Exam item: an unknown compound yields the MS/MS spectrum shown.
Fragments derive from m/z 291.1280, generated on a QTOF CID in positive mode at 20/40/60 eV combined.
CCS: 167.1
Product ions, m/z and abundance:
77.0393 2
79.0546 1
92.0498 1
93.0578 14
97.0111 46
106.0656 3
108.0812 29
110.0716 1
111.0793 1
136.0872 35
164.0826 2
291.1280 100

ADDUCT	[M+H]+
FORMULA	C14H18N4OS
NAME	N,1-dimethyl-N-[(thiophen-3-yl)methyl]-4,5,6,7-tetrahydro-1H-1,2,3-benzotriazole-6-carboxamide
SMILES	c1cscc1CN(C)C(=O)C1CCc2nnn(C)c2C1
